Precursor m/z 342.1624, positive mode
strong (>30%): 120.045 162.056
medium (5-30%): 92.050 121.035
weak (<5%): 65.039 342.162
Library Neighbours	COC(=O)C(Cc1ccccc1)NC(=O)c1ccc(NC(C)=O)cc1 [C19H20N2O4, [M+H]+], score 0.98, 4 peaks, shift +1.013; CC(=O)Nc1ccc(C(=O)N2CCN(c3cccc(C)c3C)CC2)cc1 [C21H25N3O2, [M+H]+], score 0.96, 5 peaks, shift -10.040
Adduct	[M+H]+
Neutral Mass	341.1540
Candidate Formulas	C21H24ClNO (+1.4 ppm), C10H22F2N7O2P (+3.1 ppm), C19H20FN3O2 (+3.4 ppm), C11H21F6N3O2 (+3.9 ppm), C18H28ClNOS (-8.5 ppm); 44 CHNOPSFCl formulas within 10 ppm
Formula	C19H20FN3O2
Fragments	162.056 C9H8NO2+, 120.045 C7H6NO+
Smiles	CC(=O)Nc1ccc(C(=O)N2CCN(c3ccccc3F)CC2)cc1
Name	N-{4-[4-(2-fluorophenyl)piperazine-1-carbonyl]phenyl}acetamide
Instrument	Bruker timsTOF Pro 2
Collision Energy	20/40/60 eV combined
Ccs	188.3
